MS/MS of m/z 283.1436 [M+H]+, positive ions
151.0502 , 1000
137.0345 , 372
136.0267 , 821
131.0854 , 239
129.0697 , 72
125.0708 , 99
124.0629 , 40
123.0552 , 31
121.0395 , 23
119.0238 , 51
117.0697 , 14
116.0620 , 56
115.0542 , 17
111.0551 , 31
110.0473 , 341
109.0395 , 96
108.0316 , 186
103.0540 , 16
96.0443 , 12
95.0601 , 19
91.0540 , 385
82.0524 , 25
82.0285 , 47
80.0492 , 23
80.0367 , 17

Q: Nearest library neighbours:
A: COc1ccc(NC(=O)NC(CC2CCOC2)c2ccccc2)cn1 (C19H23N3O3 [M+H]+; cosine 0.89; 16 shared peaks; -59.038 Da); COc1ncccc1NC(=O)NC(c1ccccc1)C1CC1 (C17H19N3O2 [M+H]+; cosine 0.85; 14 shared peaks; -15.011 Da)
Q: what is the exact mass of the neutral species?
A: 282.1368
Q: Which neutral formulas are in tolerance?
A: C9H22N4O4S (+0.5 ppm), C12H19ClN6 (+1.2 ppm), C17H18N2O2 (-1.8 ppm), C9H20ClFN6O (-2.8 ppm), C10H15FN8O (+3.7 ppm); 10 CHNOPSFCl formulas within 5 ppm
Q: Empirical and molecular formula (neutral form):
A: C17H18N2O2
Q: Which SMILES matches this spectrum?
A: COc1ccc(NC(=O)C(c2ccccc2)C2CC2)cn1
Q: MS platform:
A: Orbitrap ID-X
Q: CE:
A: NCE 60%
